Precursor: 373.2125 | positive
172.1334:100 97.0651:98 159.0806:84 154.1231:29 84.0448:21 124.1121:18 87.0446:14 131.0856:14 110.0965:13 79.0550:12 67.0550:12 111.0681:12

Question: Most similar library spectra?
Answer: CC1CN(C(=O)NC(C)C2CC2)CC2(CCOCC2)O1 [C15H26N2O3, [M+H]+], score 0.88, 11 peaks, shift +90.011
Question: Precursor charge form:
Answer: [M+H]+
Question: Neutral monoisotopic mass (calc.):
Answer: 372.2049
Question: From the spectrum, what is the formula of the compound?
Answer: C21H28N2O4
Question: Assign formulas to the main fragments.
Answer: 172.1334 C9H18NO2+, 159.0806 C11H11O+, 154.1231 C9H16NO+, 131.0856 C10H11+, 124.1121 C8H14N+, 97.0651 C6H9O+, 87.0446 C4H7O2+, 84.0448 C4H6NO+
Question: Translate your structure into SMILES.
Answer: Cc1oc2ccccc2c1CCNC(=O)N1CC(C)OC2(CCOCC2)C1
Question: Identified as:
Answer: 2-methyl-N-[2-(2-methyl-1-benzofuran-3-yl)ethyl]-1,9-dioxa-4-azaspiro[5.5]undecane-4-carboxamide
Question: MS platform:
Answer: Bruker timsTOF Pro 2
Question: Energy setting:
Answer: 40 eV
Question: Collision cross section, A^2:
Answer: 187.3
